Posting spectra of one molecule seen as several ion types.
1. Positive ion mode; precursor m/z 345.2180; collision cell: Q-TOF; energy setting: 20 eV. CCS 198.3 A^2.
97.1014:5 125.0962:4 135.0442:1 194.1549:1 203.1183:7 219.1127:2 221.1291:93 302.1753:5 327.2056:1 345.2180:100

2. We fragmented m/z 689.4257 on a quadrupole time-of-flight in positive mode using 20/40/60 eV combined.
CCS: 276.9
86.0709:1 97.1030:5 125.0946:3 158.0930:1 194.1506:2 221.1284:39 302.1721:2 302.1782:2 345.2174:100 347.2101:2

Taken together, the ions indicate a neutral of 344.2107 from 345.2180 as [M+H]+, 344.2092 from 689.4257 as [2M+H]+.
Which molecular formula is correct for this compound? C20H28N2O3
Identify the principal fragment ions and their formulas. from the [M+H]+ precursor, 302.1753 C18H24NO3+, 221.1291 C12H17N2O2+, 203.1183 C12H15N2O+, 125.0962 C8H13O+, 97.1014 C7H13+
What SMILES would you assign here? N1(C(=O)CC2CCCCC2)CCN(Cc2ccc(C(=O)O)cc2)CC1
